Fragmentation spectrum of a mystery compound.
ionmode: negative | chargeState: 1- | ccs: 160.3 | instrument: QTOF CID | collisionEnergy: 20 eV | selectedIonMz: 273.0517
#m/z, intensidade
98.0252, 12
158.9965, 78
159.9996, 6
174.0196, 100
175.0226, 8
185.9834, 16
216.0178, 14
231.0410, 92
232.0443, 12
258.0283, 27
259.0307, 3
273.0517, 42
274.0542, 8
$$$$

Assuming [M-H]-, what neutral mass results? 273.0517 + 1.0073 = 274.0590 Da.
A 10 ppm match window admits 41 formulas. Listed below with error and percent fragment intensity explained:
C13H10N2O5 0.0 ppm, 86%
C11H12F2N2O2S +0.8 ppm, 92%
C8H11ClN6O3 +3.1 ppm, 56%
C9H6N8O3 +9.8 ppm, 51%
For C11H12F2N2O2S, m/z 185.9834 corresponds to C7H2F2NOS-; C13H10N2O5 offers no such fragment.
Assigned: C11H12F2N2O2S; ppm error +0.8; rings + double bonds 6.
Annotated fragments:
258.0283 C10H8F2N2O2S-, loss of a methyl radical (CH3)
231.0410 C9H9F2N2OS-, loss of ketene (C2H2O)
216.0178 C8H6F2N2OS-, loss of C3H5O
185.9834 C7H2F2NOS-, loss of C4H9NO
174.0196 C7H6F2NS-, loss of C4H5NO2
158.9965 C6H3F2NS-, loss of C5H8NO2
98.0252 C4H4NO2-, loss of C7H7F2NS
In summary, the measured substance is CSc1c(F)cc(NC(=O)CNC(C)=O)cc1F, of composition C11H12F2N2O2S.
